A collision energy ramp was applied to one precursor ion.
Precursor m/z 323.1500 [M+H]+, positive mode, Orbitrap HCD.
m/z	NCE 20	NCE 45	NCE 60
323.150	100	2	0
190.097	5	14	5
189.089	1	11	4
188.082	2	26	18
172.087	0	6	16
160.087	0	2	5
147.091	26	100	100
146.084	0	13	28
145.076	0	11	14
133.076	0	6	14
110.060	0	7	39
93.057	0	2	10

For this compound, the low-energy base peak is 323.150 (C18H19N4O2+) and the high-energy base peak is 147.091 (C9H11N2+).
Formula: C18H18N4O2
Smiles: n12cc(C)ccc1nc(C)c2C(=O)NN=Cc1ccccc1OC
